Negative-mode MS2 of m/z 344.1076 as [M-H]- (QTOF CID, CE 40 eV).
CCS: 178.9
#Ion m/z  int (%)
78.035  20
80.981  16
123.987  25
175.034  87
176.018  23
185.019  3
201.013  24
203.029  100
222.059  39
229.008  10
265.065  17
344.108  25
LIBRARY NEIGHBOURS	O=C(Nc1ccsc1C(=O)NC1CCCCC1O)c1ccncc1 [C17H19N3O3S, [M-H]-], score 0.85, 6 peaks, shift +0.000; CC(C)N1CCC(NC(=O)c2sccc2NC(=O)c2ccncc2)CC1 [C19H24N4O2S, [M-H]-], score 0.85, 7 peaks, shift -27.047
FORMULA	C17H19N3O3S
FRAGMENTS	222.059 C11H12NO2S-; 203.029 C10H7N2OS-; 201.013 C10H5N2OS-; 175.034 C9H7N2S-; 123.987 C5H2NOS-
GROUPS	amide, pyridine, morpholine, thiophene
SMILES	CC1CN(C(=O)c2sccc2NC(=O)c2ccncc2)CC(C)O1
